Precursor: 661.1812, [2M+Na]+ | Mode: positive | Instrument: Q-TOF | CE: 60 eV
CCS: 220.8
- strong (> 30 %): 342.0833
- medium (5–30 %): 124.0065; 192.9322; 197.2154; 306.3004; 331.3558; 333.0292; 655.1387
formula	C15H14FN3O4
precursor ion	C30H28F2N6NaO8+
